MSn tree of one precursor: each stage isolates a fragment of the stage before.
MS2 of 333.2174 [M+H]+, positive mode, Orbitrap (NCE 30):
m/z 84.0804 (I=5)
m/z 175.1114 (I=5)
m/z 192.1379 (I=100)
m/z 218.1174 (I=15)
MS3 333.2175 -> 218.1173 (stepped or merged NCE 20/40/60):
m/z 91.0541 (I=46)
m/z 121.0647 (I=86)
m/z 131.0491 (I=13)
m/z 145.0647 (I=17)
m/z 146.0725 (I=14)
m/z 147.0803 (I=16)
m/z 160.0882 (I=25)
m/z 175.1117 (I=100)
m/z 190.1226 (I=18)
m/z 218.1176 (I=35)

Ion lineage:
C19H29N2O3+ -(C6H13NO)-> C13H16NO2+
Formula: C19H28N2O3
Smiles: COc1cccc(C2CCN(C(=O)NC3CCC(O)CC3)CC2)c1
